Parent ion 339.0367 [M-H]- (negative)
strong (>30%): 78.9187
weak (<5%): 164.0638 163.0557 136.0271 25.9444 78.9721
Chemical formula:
C14H17BrN2O3
Determine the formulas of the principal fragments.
78.9187 Br-
Annotation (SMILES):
O=C(NCC1COCCO1)c1cc(Br)cnc1C1CC1
Instrument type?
Bruker timsTOF Pro 2
Energy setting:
40 eV
CCS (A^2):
175.1
